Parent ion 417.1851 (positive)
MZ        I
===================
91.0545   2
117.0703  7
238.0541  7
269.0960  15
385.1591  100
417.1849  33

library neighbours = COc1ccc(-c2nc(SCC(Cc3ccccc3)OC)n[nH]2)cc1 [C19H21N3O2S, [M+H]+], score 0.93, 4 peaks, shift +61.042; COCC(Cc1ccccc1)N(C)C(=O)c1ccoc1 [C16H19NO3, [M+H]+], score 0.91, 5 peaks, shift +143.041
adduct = [M+H]+
formula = C22H28N2O4S
fragments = 385.1591 C21H25N2O3S+, 238.0541 C11H12NO3S+, 117.0703 C9H9+
rdbe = 10
groups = amide; methoxy; sulfonamide; benzene ring; pyrrolidine
smiles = C(c1ccccc1)C(COC)N(C)C(=O)c1cccc(S(=O)(=O)N2CCCC2)c1
instrument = Bruker timsTOF Pro 2
collision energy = 20 eV
ccs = 194.8
